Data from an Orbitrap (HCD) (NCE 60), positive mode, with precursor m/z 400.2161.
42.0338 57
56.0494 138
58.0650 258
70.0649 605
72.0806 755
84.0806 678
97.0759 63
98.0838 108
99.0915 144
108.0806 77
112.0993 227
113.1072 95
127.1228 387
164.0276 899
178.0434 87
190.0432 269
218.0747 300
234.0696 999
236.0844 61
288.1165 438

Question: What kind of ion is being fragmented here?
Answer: [M+H]+
Question: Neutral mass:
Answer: 399.2093
Question: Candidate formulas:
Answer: C21H29N5OS (-1.1 ppm), C23H30ClN3O (+2.7 ppm), C18H30FN5O2S (-4.0 ppm); 32 CHNOPSFCl formulas within 5 ppm
Question: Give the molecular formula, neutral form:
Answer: C21H29N5OS
Question: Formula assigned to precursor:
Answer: C21H30N5OS+
Question: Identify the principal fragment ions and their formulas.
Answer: 234.0696 C11H12N3OS+, 164.0276 C7H6N3S+, 84.0806 C5H10N+, 72.0806 C4H10N+, 70.0649 C4H8N+
Question: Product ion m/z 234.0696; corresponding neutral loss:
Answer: C10H18N2
Question: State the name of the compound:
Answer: 1-ethyl-4-{4-[(1-{[1,3]thiazolo[4,5-c]pyridin-2-yl}piperidin-4-yl)oxy]but-2-yn-1-yl}piperazine
Question: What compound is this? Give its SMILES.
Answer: N1(c2nc3cnccc3s2)CCC(OCC#CCN2CCN(CC)CC2)CC1
